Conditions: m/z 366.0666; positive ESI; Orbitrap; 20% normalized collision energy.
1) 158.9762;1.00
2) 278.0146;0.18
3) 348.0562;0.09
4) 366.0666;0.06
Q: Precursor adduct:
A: [M+H]+
Q: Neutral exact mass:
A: 365.0585
Q: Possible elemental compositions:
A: C17H8F5N3O (+1.6 ppm), C10H16F4N3O3PS (+1.9 ppm), C18H17Cl2NO3 (+2.1 ppm), C8H15Cl2F2N7O3 (+3.2 ppm), C15H13F2N5S2 (+3.5 ppm); 67 CHNOPSFCl formulas within 5 ppm
Q: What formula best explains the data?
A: C18H17Cl2NO3
Q: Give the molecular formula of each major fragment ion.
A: 348.0562 C18H16Cl2NO2+; 278.0146 C14H10Cl2NO+; 158.9762 C7H5Cl2+
Q: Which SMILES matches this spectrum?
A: CC(C)C(=O)Nc1cccc(C(=O)OCc2ccc(Cl)c(Cl)c2)c1
